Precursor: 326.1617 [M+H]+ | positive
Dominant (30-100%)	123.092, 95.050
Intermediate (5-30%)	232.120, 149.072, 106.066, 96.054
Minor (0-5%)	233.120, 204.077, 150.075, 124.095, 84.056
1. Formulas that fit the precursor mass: C17H19N5O2 (+1.7 ppm), C13H24FNO7 (+2.3 ppm), C16H23NO6 (+5.8 ppm); 31 CHNOPSFCl formulas within 10 ppm
2. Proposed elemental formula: C17H19N5O2
3. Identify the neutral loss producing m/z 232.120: C6H6O
4. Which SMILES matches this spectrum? Cc1ccc(Cn2nccc2NC(=O)NC(C)c2ccccn2)o1
5. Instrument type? Bruker timsTOF Pro 2
6. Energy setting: 20 eV
7. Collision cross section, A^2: 175.1
